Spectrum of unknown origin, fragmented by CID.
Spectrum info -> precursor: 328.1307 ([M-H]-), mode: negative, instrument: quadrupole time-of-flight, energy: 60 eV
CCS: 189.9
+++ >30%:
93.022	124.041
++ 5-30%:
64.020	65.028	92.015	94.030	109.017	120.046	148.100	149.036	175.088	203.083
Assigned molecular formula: C17H19N3O4. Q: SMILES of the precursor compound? COC(=O)c1cccn1C1CCN(C(=O)c2ccc(O)nc2)CC1.
